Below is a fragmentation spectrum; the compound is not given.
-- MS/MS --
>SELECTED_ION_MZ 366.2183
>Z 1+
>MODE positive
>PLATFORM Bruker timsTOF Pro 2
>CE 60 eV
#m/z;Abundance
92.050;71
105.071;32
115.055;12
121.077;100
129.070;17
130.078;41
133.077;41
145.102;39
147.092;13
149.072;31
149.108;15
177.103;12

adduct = [M+H]+
formula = C22H27N3O2
smiles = Cc1cc(C)cc(C2(C(=O)NCc3cccnc3N3CCOCC3)CC2)c1
